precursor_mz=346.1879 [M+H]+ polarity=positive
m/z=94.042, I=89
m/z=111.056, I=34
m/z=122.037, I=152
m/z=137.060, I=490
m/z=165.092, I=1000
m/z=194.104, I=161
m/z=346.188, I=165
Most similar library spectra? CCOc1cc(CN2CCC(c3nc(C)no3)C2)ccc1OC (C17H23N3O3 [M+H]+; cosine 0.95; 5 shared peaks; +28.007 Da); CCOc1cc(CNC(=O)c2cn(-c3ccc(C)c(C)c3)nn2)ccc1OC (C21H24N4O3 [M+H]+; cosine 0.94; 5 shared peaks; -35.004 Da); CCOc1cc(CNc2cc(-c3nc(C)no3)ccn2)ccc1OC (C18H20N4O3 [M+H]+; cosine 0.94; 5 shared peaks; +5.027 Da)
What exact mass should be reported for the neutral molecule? 345.1801
Which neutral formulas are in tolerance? C17H23N5O3 (+1.5 ppm), C15H25F2N5S (+2.2 ppm), C16H28ClN3O3 (-3.8 ppm), C15H20FN9 (-5.6 ppm), C13H29ClFN3O4 (-7.1 ppm); 37 CHNOPSFCl formulas within 10 ppm
Formula: C17H23N5O3
PRECURSOR_FORMULA: C17H24N5O3+
Name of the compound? N-[(3-ethoxy-4-methoxyphenyl)methyl]-2-methyl-5H,6H,7H,8H-[1,2,4]triazolo[1,5-a]pyrazine-7-carboxamide
Elucidated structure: CCOc1cc(CNC(=O)N2CCn3nc(C)nc3C2)ccc1OC
Instrument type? Bruker timsTOF Pro 2
Which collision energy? 20/40/60 eV combined
Collision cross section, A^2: 172.2
